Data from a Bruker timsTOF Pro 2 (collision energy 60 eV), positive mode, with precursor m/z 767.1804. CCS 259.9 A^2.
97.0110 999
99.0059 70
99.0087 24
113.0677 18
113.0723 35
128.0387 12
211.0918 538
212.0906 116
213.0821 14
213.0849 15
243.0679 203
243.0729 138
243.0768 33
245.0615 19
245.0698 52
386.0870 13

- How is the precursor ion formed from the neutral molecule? [2M+H]+
- Formula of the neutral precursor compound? C17H19ClFN3O2S
- Precursor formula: C34H39Cl2F2N6O4S2+
- Can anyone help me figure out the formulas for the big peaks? 113.0723 C5H9N2O+; 97.0110 C5H5S+
- Predicted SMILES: CCN(CC(=O)NCc1cccs1)CC(=O)Nc1cc(Cl)ccc1F
- Name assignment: 2-({[(5-chloro-2-fluorophenyl)carbamoyl]methyl}(ethyl)amino)-N-[(thiophen-2-yl)methyl]acetamide
